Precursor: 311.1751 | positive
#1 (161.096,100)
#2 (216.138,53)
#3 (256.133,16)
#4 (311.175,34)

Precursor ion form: [M+H]+
Candidate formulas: C9H20F2N8O2 (+0.3 ppm), C19H22N2O2 (-1.0 ppm), C11H26N4O4S (+1.1 ppm), C10H24FN6O2P (-1.3 ppm), C12H22N8S (-3.2 ppm); 13 CHNOPSFCl formulas within 5 ppm
So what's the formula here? C19H22N2O2
Structure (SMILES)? CC(C)(C)c1ccc(C(=O)N2CC(Oc3ccncc3)C2)cc1
Which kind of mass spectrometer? Orbitrap ID-X
CE: NCE 20%
